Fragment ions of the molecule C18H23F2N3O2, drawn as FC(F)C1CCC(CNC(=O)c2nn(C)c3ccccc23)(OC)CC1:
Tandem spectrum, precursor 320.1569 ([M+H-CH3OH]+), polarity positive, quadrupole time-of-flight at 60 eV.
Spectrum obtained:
STRONG: 159.056
MEDIUM: 77.040 79.055 104.050 105.070
WEAK: 91.057 124.065 131.060
CCS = 174.8
